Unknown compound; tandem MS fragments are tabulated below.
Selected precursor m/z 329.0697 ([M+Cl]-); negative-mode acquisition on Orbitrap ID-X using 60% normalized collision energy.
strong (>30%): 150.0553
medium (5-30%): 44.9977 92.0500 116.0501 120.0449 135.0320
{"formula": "C17H14N2O3", "groups": "ester, amide, methoxy, benzene ring, indole", "smiles": "COC(=O)c1ccccc1NC(=O)c1c[nH]c2ccccc12", "name": "Cephalandole B"}
